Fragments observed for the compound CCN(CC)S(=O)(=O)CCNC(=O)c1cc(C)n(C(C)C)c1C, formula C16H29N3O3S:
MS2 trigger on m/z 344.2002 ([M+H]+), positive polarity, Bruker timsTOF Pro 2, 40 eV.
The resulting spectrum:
strong:
122.0607 [C7H8NO+] 164.1076 [C10H14NO+]
medium:
207.1500 [C12H19N2O+]
Collision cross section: 185.5
